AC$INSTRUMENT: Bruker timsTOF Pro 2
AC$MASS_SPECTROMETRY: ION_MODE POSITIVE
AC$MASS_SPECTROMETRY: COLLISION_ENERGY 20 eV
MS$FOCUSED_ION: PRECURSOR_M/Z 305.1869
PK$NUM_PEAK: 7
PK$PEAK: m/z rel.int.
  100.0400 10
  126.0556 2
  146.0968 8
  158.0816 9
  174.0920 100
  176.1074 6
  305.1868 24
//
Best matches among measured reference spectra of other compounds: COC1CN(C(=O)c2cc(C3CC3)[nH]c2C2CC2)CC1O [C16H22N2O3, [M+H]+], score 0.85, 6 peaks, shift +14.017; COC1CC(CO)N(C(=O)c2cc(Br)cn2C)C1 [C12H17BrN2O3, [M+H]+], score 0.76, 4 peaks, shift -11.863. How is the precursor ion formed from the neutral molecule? [M+H]+. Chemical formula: C17H24N2O3. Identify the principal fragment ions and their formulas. 174.0920 C11H12NO+, 158.0816 C7H12NO3+, 100.0400 C4H6NO2+. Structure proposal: COC1CN(C(=O)c2cc(C3CC3)[nH]c2C2CC2)CC1OC.
